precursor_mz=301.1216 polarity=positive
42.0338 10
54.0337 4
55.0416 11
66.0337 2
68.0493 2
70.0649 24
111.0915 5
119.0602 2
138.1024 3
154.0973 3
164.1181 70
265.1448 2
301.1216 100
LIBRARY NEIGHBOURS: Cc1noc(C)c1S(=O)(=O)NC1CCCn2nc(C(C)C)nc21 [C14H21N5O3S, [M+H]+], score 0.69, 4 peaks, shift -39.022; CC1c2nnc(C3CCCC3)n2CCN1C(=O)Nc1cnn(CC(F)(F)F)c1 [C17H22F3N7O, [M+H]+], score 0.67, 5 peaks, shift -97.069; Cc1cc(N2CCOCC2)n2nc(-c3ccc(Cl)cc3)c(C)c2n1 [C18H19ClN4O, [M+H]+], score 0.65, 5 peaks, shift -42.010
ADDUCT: [M+H]+
NEUTRAL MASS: 300.1142
FORMULA: C16H17ClN4
FRAGMENTS: 42.0338 C2H4N+
RDBE: 10
SMILES: Cc1cc(N(C)C)n2nc(-c3ccc(Cl)cc3)c(C)c2n1
INSTRUMENT: Orbitrap ID-X, MSn scans merged into one pseudo-MS2
COLLISION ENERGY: merged NCE 20/40/45/60
